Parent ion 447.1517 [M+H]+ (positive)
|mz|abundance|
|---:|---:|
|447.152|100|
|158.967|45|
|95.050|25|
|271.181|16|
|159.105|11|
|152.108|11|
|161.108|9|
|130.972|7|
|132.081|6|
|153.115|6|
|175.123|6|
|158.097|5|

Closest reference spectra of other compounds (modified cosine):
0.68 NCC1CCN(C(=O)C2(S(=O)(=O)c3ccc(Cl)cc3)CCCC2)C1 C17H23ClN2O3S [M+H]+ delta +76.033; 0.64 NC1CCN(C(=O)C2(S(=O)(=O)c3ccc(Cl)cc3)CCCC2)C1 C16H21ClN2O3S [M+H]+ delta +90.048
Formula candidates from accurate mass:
C23H27ClN2O3S (+3.0 ppm), C17H28ClN6O2PS (+5.3 ppm), C22H16F2N8O (+6.5 ppm), C17H30Cl2F2N4OS (-9.2 ppm); 264 CHNOPSFCl formulas within 10 ppm
Q: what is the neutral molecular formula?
C23H27ClN2O3S
Elemental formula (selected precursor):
C23H28ClN2O3S+
Annotated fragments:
271.181 C17H23N2O+; 161.108 C10H13N2+; 159.105 C11H13N+; 158.967 C6H4ClOS+; 152.108 C9H14NO+; 132.081 C9H10N+; 130.972 C5H4ClS+; 95.050 C6H7O+
Putative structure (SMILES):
O=C(N1CCCN(c2ccccc2)CC1)C1(S(=O)(=O)c2ccc(Cl)cc2)CCCC1
MS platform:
Bruker timsTOF Pro 2
Energy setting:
20/40/60 eV combined
CCS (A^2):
200.8
